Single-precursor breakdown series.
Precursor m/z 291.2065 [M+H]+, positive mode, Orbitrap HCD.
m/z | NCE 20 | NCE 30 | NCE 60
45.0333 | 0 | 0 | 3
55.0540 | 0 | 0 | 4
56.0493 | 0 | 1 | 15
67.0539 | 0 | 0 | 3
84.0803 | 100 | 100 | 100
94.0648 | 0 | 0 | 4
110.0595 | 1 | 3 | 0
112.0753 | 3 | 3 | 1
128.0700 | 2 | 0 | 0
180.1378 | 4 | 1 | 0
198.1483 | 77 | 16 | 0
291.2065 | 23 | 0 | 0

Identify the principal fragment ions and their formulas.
198.1483 C11H20NO2+; 84.0803 C5H10N+; 56.0493 C3H6N+
Formula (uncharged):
C17H26N2O2
SMILES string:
CCC(C)C(O)C(=O)N1CCCC(Nc2ccccc2)C1
